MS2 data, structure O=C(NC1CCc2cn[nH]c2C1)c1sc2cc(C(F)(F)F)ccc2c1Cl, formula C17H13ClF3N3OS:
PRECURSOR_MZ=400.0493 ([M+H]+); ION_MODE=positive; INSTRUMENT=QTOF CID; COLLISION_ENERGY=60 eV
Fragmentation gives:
{77.0393, 9%}
{80.0502, 4%}
{81.0455, 5%}
{81.0579, 4%} C5H7N+
{93.0581, 2%}
{94.0657, 25%}
{104.0501, 4%}
{106.0530, 3%} C6H6N2+
{121.0764, 100%} C7H9N2+
{190.9875, 2%}
{234.9594, 10%} C9H3ClF3S+
{262.9551, 10%} C10H3ClF3OS+
Collision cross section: 196.2
